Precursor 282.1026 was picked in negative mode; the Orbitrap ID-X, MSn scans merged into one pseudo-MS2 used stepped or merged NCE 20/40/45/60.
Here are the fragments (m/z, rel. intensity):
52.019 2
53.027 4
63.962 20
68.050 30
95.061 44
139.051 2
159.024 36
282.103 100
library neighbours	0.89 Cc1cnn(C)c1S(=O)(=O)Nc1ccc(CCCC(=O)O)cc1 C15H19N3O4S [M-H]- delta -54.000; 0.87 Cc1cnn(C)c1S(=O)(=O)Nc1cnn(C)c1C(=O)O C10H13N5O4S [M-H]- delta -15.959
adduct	[M-H]-
formula	C11H17N5O2S
fragments	159.024 C5H7N2O2S-, 95.061 C5H7N2-, 63.962 O2S-
smiles	S(=O)(=O)(Nc1cn(C)nc1CC)c1c(C)cnn1C
